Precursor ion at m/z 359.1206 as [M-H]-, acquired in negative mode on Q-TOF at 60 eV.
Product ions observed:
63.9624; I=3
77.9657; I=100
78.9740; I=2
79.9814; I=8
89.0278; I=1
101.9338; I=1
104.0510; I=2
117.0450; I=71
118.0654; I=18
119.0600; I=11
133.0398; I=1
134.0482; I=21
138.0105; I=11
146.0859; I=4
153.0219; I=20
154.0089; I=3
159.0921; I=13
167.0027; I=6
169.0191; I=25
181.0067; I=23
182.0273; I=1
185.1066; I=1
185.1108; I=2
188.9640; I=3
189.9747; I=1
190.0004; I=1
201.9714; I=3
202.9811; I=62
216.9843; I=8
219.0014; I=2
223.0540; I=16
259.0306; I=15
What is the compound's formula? C16H25ClN2O3S
functional_groups: alcohol, secondary amine, sulfonamide, benzene ring, aryl chloride
Resolved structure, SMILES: CC(CO)(NCc1ccc(S(N)(=O)=O)c(Cl)c1)C1CCCCC1
Name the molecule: 2-chloro-4-{[(2-cyclohexyl-1-hydroxypropan-2-yl)amino]methyl}benzene-1-sulfonamide
